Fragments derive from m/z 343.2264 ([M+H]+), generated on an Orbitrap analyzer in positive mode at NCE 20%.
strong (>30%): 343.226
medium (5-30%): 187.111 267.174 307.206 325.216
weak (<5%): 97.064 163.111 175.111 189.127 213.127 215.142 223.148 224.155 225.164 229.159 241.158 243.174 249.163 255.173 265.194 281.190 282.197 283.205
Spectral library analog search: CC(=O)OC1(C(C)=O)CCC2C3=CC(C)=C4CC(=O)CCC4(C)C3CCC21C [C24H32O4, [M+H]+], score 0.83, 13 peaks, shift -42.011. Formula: C22H30O3. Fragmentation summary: 325.216 C22H29O2+; 307.206 C22H27O+; 267.174 C19H23O+; 187.111 C13H15O+; 175.111 C12H15O+. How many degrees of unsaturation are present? 8. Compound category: Pregnane steroids. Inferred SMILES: CC(=O)C1(O)CCC2C3C=C(C)C4=CC(=O)CCC4(C)C3CCC21C. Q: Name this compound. megestrol.
